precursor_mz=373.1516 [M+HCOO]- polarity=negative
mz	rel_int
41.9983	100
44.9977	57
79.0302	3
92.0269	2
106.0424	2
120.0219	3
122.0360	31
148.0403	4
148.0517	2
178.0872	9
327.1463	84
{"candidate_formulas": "C17H20N4O3 (-0.4 ppm), C11H26Cl2N6O (-3.4 ppm), C10H17FN10O2 (+4.3 ppm); 23 CHNOPSFCl formulas within 5 ppm", "formula": "C17H20N4O3", "fragments": "327.1463 C17H19N4O3-, 178.0872 C10H12NO2-, 148.0403 C8H6NO2-, 122.0360 C5H4N3O-, 79.0302 C4H3N2-, 41.9983 CNO-", "diagnostic_ions": "41.9983 = cyanate", "groups": "amide, benzene ring", "smiles": "c1cc(OC(C)C)ccc1C(=O)NCCNC(=O)c1cnccn1", "instrument": "Orbitrap ID-X, MSn scans merged into one pseudo-MS2", "collision_energy": "stepped or merged NCE 15/20/40/60"}
